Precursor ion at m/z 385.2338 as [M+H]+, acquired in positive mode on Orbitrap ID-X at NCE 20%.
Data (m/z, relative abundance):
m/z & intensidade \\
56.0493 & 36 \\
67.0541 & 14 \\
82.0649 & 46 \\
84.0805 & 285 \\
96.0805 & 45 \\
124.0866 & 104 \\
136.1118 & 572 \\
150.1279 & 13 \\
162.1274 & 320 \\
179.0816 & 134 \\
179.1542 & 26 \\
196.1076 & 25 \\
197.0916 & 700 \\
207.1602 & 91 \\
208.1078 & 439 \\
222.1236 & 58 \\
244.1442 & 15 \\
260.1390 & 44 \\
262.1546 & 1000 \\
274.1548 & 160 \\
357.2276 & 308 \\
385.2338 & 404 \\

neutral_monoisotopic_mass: 384.2274. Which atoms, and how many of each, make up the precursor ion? C20H29N6O2+. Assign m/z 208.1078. C10H14N3O2+. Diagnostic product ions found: 84.0805 = tetrahydropyridinium (piperidine type). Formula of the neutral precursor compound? C20H28N6O2. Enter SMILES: CC1Cc2c(C(=O)N3CCC(n4nnc5c4CCCC5)CC3)n[nH]c2C(C)O1.
